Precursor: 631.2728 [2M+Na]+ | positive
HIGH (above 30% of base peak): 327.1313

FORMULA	C16H20N2O4
FRAGMENTS	327.1313 C16H20N2NaO4+
INSTRUMENT	Bruker timsTOF Pro 2
COLLISION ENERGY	20 eV
CCS	241.2
